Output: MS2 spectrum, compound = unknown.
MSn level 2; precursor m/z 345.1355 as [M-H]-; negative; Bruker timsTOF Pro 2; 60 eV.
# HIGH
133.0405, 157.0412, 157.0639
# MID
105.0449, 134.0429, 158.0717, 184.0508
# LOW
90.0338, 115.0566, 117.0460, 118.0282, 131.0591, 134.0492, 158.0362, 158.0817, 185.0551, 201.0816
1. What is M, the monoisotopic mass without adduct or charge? 346.1430
2. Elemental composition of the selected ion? C20H17N4O2-
3. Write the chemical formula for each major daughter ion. 184.0508 C10H6N3O-, 158.0717 C9H8N3-, 115.0566 C9H7-
4. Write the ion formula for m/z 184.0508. C10H6N3O-
5. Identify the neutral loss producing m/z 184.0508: C10H11NO
6. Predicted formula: C20H18N4O2
7. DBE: 14
8. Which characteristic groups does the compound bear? amide; benzene ring; pyrazole
9. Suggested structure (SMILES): NC(=O)c1ccn(-c2ccc(NC(=O)C3CCc4ccccc43)cc2)n1
